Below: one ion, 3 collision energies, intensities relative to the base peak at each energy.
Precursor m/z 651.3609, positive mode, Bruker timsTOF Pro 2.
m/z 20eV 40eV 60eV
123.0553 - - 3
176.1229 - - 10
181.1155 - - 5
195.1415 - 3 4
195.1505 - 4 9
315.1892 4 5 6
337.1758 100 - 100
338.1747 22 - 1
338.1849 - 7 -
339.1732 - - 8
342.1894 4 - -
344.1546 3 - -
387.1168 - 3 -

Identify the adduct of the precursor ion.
[2M+Na]+
Fragment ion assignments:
337.1758 C16H22N6NaO+
So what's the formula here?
C16H22N6O
Name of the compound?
6-[1-(1,3-dimethyl-1H-pyrazole-4-carbonyl)pyrrolidin-2-yl]-N,N-dimethylpyridazin-3-amine
SMILES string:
c1(C)nn(C)cc1C(=O)N1CCCC1c1ccc(N(C)C)nn1
